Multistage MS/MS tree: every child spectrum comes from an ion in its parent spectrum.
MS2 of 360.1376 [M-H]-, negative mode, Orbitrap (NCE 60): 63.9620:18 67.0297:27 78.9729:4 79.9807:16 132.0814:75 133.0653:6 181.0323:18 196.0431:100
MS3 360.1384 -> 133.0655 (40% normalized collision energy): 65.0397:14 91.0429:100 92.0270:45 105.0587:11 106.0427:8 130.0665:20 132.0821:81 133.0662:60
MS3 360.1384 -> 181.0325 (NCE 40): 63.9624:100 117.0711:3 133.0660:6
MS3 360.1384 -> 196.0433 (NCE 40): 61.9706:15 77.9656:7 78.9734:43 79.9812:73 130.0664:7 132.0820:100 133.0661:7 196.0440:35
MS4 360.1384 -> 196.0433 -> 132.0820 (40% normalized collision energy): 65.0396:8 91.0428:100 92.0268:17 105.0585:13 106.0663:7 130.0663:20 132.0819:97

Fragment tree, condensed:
C18H22N3O3S- -(C9H13N3O)-> C9H9O2S-
C18H22N3O3S- -(C9H12N2O)-> C9H10NO2S- -(O2S)-> C9H10N-
Q: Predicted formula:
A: C18H23N3O3S
Q: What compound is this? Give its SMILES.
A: O=S(=O)(NC1CC(Cn2cccn2)CC1O)c1cccc(C2CC2)c1
